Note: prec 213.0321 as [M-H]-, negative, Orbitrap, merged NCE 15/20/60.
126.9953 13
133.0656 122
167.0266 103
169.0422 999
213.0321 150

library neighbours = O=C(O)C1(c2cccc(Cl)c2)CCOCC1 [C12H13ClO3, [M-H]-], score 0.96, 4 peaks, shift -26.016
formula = C10H11ClO3
neutral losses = CO2 (carbon dioxide) to 169.0422, CH2O2 (formic acid (or H2O + CO)) to 167.0266
rdbe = 5
smiles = c1c(Cl)cccc1C(O)(CC)C(=O)O
